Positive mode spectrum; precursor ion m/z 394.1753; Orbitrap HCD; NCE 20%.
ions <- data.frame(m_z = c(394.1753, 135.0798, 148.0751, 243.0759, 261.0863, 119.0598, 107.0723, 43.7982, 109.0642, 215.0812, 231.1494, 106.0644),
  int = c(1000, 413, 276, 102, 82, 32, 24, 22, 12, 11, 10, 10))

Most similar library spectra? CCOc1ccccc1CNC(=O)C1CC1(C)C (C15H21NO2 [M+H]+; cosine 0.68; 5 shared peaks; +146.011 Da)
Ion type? [M+H]+
Candidate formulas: C13H29ClFN3O7 (+0.6 ppm), C15H20FN9O3 (+1.8 ppm), C22H23N3O4 (-2.1 ppm), C21H26F2NO2P (+2.8 ppm); 44 CHNOPSFCl formulas within 5 ppm
Chemical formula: C22H23N3O4
Which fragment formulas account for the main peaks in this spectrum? 243.0759 C13H11N2O3+, 148.0751 C9H10NO+, 135.0798 C9H11O+
Which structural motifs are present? amide; methoxy; benzene ring
Report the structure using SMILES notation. COc1ccccc1CCNC(=O)c1nn(-c2ccccc2C)c(=O)cc1OC
